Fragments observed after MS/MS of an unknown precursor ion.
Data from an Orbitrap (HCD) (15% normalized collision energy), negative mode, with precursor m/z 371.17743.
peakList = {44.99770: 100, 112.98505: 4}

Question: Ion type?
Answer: [M+HCOO]-
Question: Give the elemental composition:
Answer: C17H24F2N2O2
Question: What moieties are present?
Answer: alcohol, urea, benzene ring, piperidine, aryl fluoride
Question: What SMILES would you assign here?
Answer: CCC1(CO)CCN(C(=O)NC(C)c2ccc(F)cc2F)CC1
